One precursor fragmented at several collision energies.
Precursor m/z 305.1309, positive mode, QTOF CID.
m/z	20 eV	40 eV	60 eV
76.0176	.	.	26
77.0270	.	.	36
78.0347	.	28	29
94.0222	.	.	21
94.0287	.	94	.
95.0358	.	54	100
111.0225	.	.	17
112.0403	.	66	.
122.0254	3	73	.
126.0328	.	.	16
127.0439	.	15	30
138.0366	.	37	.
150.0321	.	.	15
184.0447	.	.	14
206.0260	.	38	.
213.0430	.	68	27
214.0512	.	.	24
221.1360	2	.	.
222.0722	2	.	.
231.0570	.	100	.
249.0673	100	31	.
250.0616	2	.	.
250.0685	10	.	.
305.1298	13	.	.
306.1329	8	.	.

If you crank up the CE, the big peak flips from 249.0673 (C12H10FN2O3+) to 95.0358 (C5H5NO+).
ADDUCT: [M+H]+
FRAGMENTS: 249.0673 C12H10FN2O3+; 231.0570 C12H8FN2O2+; 214.0512 C12H8NO3+; 184.0447 C11H5FN2+; 138.0366 C7H5FNO+; 127.0439 C6H6FNO+; 95.0358 C5H5NO+; 94.0287 C5H4NO+
FORMULA: C16H17FN2O3
SMILES: c1(=O)cc(C(=O)Nc2ccc(F)cc2OC(C)(C)C)cc[nH]1
NAME: N-[2-(tert-butoxy)-4-fluorophenyl]-2-oxo-1,2-dihydropyridine-4-carboxamide
